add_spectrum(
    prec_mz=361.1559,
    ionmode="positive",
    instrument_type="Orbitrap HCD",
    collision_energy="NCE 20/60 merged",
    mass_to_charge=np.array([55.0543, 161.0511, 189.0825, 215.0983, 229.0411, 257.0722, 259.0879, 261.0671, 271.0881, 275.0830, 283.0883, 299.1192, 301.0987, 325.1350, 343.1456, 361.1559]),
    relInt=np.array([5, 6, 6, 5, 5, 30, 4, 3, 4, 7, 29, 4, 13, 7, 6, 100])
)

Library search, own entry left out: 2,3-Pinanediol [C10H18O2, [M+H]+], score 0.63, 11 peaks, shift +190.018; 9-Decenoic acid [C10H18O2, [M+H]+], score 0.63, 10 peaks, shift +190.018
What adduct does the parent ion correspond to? [M+H]+
Uncharged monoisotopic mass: 360.1485
Predicted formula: C19H21FN2O4
Major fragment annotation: 343.1456 C19H20FN2O3+; 325.1350 C19H18FN2O2+; 301.0987 C16H14FN2O3+; 283.0883 C16H12FN2O2+; 275.0830 C14H12FN2O3+; 257.0722 C14H10FN2O2+; 229.0411 C12H6FN2O2+; 55.0543 C4H7+
DBE: 10
Chemical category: Quinolines and derivatives / Quinoline carboxylic acids
functional_groups: carboxylic acid, alcohol, aniline nitrogen, benzene ring, pyridine, piperidine, aryl fluoride
In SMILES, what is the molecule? CC1CCc2c(N3CCC(O)CC3)c(F)cc3c(=O)c(C(=O)O)cn1c23
Common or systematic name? nadifloxacin
